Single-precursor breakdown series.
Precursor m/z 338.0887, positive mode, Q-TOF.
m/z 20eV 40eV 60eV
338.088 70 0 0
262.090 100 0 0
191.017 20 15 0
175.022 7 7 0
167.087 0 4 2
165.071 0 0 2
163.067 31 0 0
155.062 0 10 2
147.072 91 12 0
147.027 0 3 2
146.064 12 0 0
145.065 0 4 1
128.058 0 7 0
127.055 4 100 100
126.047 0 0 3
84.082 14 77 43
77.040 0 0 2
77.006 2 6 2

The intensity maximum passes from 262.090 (C14H16NO2S+) at low energy to 127.055 (C10H7+) at high energy.
How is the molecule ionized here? [M+H]+. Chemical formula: C16H19NO3S2. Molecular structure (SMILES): CC1(C)CN(S(=O)(=O)c2ccc3ccccc3c2)CCS1=O. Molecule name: 2,2-dimethyl-4-(naphthalene-2-sulfonyl)-1lambda4-thiomorpholin-1-one.
